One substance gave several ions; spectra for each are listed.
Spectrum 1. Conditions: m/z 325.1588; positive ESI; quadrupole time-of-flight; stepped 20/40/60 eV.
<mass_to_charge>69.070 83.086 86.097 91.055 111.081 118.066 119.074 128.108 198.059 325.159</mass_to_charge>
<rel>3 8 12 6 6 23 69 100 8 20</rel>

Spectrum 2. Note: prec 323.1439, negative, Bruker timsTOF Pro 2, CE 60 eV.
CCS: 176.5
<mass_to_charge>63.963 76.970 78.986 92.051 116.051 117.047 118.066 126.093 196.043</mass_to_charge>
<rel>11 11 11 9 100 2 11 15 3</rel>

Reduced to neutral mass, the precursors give 324.1515 from 325.1588 as [M+H]+, 324.1512 from 323.1439 as [M-H]-.
1. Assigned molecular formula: C16H24N2O3S
2. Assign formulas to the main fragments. from the [M-H]- precursor, 126.093 C7H12NO-, 118.066 C8H8N-, 116.051 C8H6N-, 76.970 CHO2S-, 63.963 O2S-
3. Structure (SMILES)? CC(NC(=O)CC(C)C1CC1)c1ccccc1NS(C)(=O)=O
4. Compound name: 3-cyclopropyl-N-[1-(2-methanesulfonamidophenyl)ethyl]butanamide
